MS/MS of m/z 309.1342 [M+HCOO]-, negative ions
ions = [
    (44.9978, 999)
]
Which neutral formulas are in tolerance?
C13H22F2OS (+0.2 ppm), C15H20O4 (-0.6 ppm), C10H21ClN4O2 (+2.6 ppm), C8H20N6O2S (-3.2 ppm), C9H21N4O3P (+3.3 ppm); 7 CHNOPSFCl formulas within 5 ppm
State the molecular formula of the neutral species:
C15H20O4
Identify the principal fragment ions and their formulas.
44.9978 CHO2-
Natural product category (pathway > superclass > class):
Terpenoids; Sesquiterpenoids; Eudesmane sesquiterpenoids
Resolved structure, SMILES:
C=C1C(=O)OC2C1C(O)CC1(C)C(O)CC=C(C)C21
Occurrence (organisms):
Anthemis carpatica
Which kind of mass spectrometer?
Orbitrap ID-X
Energy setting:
NCE 60%
